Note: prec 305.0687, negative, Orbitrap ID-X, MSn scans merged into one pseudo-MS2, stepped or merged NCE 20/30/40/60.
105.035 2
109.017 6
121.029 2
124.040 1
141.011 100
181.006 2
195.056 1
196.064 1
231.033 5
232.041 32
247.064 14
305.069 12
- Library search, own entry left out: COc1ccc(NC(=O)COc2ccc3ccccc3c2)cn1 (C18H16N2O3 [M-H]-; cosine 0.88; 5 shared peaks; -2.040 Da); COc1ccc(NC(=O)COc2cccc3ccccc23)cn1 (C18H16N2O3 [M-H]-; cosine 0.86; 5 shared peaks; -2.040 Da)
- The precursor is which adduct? [M-H]-
- Predicted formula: C15H15ClN2O3
- SMILES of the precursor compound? COc1ccc(NC(=O)COc2ccc(Cl)cc2C)cn1
- Which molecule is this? 2-(4-chloro-2-methylphenoxy)-N-(6-methoxy-3-pyridinyl)acetamide
